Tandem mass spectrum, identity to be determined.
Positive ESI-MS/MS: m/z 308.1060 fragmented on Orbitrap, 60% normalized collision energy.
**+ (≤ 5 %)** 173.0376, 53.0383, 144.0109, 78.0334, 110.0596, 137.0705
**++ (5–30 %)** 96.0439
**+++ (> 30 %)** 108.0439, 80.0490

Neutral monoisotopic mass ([M+H]+): 308.1060 - 1.0073 = 307.0987 Da
Formula: C14H17N3O3S, -1.1 ppm, RDBE 8 (one of 26 candidates at 5 ppm).
Identify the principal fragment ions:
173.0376 C6H9N2O2S+, loss of C8H9NO
108.0439 C6H6NO+, loss of C8H12N2O2S
96.0439 C5H6NO+, loss of C9H12N2O2S
80.0490 C5H6N+, loss of C9H12N2O3S
Cleavage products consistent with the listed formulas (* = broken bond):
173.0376 *N(C)S(=O)(=O)c1cccnc1
96.0439 *Oc1ncccc1*
80.0490 *c1cccnc1
Conclusion: N-[(2-ETHOXYPYRIDIN-3-YL)METHYL]-N-METHYLPYRIDINE-3-SULFONAMIDE, C14H17N3O3S, CCOc1ncccc1CN(C)S(=O)(=O)c1cccnc1.
